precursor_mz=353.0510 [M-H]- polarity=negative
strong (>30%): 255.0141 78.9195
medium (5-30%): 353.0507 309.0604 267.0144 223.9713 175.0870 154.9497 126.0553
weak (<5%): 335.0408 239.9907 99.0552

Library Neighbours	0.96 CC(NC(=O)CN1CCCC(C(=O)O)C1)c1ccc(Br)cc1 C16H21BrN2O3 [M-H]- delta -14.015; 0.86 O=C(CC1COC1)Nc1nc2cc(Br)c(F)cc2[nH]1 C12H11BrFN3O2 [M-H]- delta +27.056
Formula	C15H19BrN2O3
Fragments	309.0604 C14H18BrN2O-, 267.0144 C11H12BrN2O-, 255.0141 C10H12BrN2O-, 126.0553 C6H8NO2-, 78.9195 Br-
Diagnostic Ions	78.9195 = bromide
Smiles	CC(NC(=O)CN1CCC(C(=O)O)C1)c1ccc(Br)cc1
Name	1-({[1-(4-bromophenyl)ethyl]carbamoyl}methyl)pyrrolidine-3-carboxylic acid
Instrument	Bruker timsTOF Pro 2
Collision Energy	40 eV
Ccs	177.0
